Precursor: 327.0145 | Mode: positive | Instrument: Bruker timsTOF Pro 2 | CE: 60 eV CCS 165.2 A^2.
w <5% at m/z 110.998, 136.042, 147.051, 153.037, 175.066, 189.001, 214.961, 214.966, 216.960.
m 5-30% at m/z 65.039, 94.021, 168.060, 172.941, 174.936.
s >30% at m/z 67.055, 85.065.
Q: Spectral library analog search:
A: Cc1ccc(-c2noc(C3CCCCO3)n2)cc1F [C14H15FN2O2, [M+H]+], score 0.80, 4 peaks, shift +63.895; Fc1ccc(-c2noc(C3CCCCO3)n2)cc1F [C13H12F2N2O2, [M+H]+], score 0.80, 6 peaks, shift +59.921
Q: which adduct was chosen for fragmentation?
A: [M+H]+
Q: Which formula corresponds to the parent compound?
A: C13H12BrFN2O2
Q: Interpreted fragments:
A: 172.941 C6H3BrF+, 94.021 C6H3F+, 85.065 C5H9O+, 67.055 C5H7+, 65.039 C5H5+
Q: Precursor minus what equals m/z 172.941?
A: C7H10N2O2
Q: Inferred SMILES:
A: Fc1cc(-c2noc(C3CCCCO3)n2)ccc1Br
Q: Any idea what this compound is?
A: 3-(4-bromo-3-fluorophenyl)-5-(oxan-2-yl)-1,2,4-oxadiazole
